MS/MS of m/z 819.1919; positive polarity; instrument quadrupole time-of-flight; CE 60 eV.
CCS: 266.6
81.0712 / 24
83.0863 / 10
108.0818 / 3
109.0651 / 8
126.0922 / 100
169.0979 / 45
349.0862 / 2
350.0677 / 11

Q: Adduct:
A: [2M+H]+
Q: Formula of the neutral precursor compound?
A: C15H18F3N3O5S
Q: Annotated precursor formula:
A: C30H37F6N6O10S2+
Q: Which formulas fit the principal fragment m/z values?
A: 126.0922 C7H12NO+; 109.0651 C7H9O+; 83.0863 C6H11+; 81.0712 C6H9+
Q: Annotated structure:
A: NC(=O)NC(=O)C1CCC(NS(=O)(=O)c2cccc(OC(F)(F)F)c2)CC1
Q: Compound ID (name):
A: {4-[3-(trifluoromethoxy)benzenesulfonamido]cyclohexanecarbonyl}urea
